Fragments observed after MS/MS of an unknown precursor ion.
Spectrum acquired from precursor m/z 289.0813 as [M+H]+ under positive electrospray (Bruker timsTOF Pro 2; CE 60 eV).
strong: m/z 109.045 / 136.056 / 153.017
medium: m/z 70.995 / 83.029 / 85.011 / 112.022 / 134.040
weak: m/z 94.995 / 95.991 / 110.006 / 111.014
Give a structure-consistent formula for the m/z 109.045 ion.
C7H6F+
Q: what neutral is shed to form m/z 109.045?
C8H8N2OS
Fingerprint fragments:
109.045 = fluorobenzyl
Molecular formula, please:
C15H13FN2OS
Functional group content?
benzene ring; thiazole; aryl fluoride
Candidate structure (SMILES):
Cc1cc(-c2nc(-c3c(C)noc3C)cs2)ccc1F
Name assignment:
4-[2-(4-fluoro-3-methylphenyl)-1,3-thiazol-4-yl]-3,5-dimethyl-1,2-oxazole
